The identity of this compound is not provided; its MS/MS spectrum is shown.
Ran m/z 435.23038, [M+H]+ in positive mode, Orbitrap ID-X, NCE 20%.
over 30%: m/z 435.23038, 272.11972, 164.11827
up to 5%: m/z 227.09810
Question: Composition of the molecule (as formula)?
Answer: C24H27FN6O
Question: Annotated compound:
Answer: 1-[1-(3-FLUOROPHENYL)-5-(PIPERIDIN-4-YL)-1H-PYRAZOLE-4-CARBONYL]-4-(PYRIDIN-2-YL)PIPERAZINE
Question: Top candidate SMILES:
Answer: O=C(c1cnn(-c2cccc(F)c2)c1C1CCNCC1)N1CCN(c2ccccn2)CC1
